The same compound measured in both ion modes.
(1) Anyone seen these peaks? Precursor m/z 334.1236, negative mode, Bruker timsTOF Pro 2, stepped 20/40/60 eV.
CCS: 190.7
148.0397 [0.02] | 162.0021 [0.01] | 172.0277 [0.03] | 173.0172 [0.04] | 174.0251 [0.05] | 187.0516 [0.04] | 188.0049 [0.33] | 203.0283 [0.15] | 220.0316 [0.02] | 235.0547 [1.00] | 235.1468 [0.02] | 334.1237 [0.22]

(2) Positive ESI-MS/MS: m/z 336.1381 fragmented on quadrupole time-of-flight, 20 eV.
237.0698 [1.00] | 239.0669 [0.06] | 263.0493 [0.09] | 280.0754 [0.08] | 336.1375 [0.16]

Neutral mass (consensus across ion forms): 335.1309 from 334.1236 as [M-H]-; 335.1308 from 336.1381 as [M+H]+
1. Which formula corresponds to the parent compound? C16H21N3O3S
2. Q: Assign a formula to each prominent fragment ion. from the [M-H]- precursor, 235.0547 C11H11N2O2S-, 203.0283 C10H7N2OS-, 173.0172 C9H5N2S-
3. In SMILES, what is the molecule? COc1ccc(-c2csc(NC(=O)NC(C)(C)C)n2)c(OC)c1
